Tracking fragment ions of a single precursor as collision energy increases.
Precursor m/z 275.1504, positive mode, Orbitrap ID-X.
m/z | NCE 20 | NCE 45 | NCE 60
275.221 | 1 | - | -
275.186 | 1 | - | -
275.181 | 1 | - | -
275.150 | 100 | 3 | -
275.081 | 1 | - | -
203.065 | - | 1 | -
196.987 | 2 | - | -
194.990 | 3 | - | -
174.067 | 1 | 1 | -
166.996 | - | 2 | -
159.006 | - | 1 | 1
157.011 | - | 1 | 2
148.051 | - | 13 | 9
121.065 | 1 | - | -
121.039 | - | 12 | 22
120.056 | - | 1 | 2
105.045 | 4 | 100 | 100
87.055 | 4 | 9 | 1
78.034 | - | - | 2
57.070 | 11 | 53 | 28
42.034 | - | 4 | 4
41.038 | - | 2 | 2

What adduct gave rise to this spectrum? [M+H]+. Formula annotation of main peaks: 148.051 C7H6N3O+, 57.070 C4H9+. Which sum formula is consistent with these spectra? C14H18N4O2. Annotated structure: N(C(=O)C(C)(C)C)C(C)c1nc(-c2ccncc2)no1.
